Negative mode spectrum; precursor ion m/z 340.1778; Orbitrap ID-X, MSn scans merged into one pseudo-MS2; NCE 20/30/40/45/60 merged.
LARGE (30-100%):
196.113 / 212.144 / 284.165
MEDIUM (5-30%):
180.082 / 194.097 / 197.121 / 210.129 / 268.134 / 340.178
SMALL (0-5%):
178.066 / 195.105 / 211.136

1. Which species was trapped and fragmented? [M-H]-
2. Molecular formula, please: C18H23N5O2
3. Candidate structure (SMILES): CCOC(=O)C1=C(C)Nc2nnnn2C1c1ccc(C(C)(C)C)cc1
